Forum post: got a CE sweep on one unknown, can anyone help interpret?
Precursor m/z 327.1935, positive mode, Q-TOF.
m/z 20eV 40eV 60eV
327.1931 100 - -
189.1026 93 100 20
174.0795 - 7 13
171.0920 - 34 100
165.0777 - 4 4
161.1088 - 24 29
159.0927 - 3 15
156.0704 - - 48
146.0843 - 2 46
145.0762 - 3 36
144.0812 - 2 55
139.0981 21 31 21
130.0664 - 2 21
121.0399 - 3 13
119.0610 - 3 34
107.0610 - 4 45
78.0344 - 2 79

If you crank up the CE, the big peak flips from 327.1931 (C17H23N6O+) to 171.0920 (C11H11N2+).
1. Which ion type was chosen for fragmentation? [M+H]+
2. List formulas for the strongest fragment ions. 189.1026 C11H13N2O+; 171.0920 C11H11N2+; 161.1088 C10H13N2+; 159.0927 C10H11N2+; 156.0704 C10H8N2+; 146.0843 C9H10N2+; 145.0762 C9H9N2+; 144.0812 C10H10N+
3. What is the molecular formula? C17H22N6O
4. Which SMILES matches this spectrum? Cc1nnc(NC(=O)C2CN(c3ccccn3)CC2C)n1C1CC1
